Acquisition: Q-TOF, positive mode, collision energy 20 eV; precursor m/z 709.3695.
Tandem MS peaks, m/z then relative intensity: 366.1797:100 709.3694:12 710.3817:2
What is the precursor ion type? [2M+Na]+. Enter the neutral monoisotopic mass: 343.1896. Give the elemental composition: C19H25N3O3.
